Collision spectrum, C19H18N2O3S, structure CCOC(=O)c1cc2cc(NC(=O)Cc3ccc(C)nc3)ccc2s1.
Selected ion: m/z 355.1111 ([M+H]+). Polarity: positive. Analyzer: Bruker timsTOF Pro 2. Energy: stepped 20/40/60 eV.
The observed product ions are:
<mz_values>77.040 79.055 92.050 106.066 107.074 134.061 148.023 150.038 194.028 309.070 327.081 355.112</mz_values>
<intensity_values>3 3 3 19 33 40 2 5 2 8 37 100</intensity_values>
<annotation>"C6H5+" "" "C6H6N+" "C7H8N+" "C7H9N+" "C8H8NO+" "C8H6NS+" "C8H8NS+" "C9H8NO2S+" "C17H13N2O2S+" "C17H15N2O3S+" "C19H19N2O3S+"</annotation>
CCS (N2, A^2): 198.4
